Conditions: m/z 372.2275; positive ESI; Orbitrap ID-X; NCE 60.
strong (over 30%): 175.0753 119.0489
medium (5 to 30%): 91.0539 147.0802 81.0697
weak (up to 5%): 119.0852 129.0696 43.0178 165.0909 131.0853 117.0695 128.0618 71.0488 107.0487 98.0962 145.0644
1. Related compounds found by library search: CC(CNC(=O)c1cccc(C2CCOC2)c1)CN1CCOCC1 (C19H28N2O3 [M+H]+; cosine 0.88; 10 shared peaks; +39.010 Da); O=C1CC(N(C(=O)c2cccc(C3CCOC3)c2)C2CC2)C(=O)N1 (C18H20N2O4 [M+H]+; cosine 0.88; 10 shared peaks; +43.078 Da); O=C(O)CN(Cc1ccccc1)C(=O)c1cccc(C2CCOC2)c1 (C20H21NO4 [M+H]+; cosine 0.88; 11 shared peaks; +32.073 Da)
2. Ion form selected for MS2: [M+H]+
3. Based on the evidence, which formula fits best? C21H29N3O3
4. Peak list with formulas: 175.0753 C11H11O2+; 119.0489 C8H7O+; 91.0539 C7H7+
5. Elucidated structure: C1CC(c2cccc(C(=O)N3CCC(N4CCN(CC)C4=O)CC3)c2)CO1
